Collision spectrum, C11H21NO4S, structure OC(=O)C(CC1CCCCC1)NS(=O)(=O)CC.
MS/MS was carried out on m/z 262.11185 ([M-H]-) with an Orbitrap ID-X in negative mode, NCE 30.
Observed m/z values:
MAJOR [>30%]: m/z 93.00101 [C2H5O2S-] 170.11797 [C9H16NO2-]
MODERATE [5-30%]: m/z 63.96194 [O2S-] 108.01190 [C2H6NO2S-] 262.11105 [C11H20NO4S-]
